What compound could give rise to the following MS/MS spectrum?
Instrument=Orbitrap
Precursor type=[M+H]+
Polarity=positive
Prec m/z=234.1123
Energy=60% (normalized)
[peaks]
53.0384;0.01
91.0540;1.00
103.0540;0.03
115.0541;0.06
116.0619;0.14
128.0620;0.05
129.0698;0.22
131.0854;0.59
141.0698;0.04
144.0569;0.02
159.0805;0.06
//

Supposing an [M+H]+ ion, M works out to 234.1123 - 1.0073 = 233.1050 Da.
6 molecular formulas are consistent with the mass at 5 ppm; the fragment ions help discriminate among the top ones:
C11H17F2NS +0.2 ppm, 46%
C13H15NO3 -0.7 ppm, 100%
C8H16ClN5O +2.9 ppm, 3%
C6H15N7OS -3.7 ppm, 1%
C7H16N5O2P +3.7 ppm, 99%
C13H15NO3 (-0.7 ppm, RDBE 7) gives the best fit to the product ions.
Here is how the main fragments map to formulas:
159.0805 C11H11O+, loss of C2H5NO2
141.0698 C11H9+, loss of C2H7NO3
131.0854 C10H11+, loss of C3H5NO3
129.0698 C10H9+, loss of C3H7NO3
128.0620 C10H8+, loss of C3H8NO3
116.0619 C9H8+, loss of C4H8NO3
115.0541 C9H7+, loss of C4H9NO3
91.0540 C7H7+, loss of C6H9NO3; benzyl/tropylium
Which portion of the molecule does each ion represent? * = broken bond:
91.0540 *Cc1ccccc1
Top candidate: 3-benzyl-1-methyl-2-oxopyrrolidine-3-carboxylic acid, C13H15NO3, SMILES C1CN(C)C(=O)C1(Cc1ccccc1)C(=O)O
